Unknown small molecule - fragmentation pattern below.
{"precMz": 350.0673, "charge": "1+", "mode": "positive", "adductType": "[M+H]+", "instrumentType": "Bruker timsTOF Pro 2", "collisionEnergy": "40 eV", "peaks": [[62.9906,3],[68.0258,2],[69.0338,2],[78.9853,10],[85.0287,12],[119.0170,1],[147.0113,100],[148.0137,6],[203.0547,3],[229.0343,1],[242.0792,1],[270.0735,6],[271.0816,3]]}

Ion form [M+H]+; neutral M computed as 350.0673 - 1.0073 = 349.0600.
Of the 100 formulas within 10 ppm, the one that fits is C14H14F3NO4S (+1.3 ppm, RDBE 7).
Fragment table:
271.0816 C13H12F3NO2+, loss of CH3O2S
270.0735 C13H11F3NO2+, loss of CH4O2S
147.0113 C5H7O3S+, loss of C9H8F3NO
78.9853 CH3O2S+, loss of C13H12F3NO2
Confirmed: CS(=O)(=O)C1(C(=O)N2CCOc3ccc(C(F)(F)F)cc32)CC1 (C14H14F3NO4S).
Closely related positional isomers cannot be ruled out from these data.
